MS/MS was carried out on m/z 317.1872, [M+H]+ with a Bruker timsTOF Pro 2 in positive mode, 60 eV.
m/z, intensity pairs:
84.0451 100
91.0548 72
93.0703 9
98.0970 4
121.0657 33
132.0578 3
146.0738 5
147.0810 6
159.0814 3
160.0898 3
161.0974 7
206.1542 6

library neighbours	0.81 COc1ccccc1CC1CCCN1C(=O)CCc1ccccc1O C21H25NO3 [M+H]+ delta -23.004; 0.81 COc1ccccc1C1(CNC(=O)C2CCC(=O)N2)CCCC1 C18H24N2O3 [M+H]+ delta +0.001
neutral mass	316.1787
candidate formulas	C16H29O4P (-1.3 ppm), C18H24N2O3 (+3.9 ppm), C13H22F2N6O (-7.6 ppm); 26 CHNOPSFCl formulas within 10 ppm
formula	C18H24N2O3
precursor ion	C18H25N2O3+
fragments	161.0974 C11H13O+; 121.0657 C8H9O+; 93.0703 C7H9+; 91.0548 C7H7+; 84.0451 C4H6NO+
rdbe	8
groups	amide; lactam; methoxy; benzene ring; piperidine
smiles	COc1ccccc1CC1CCN(C(=O)C2CCC(=O)N2)CC1
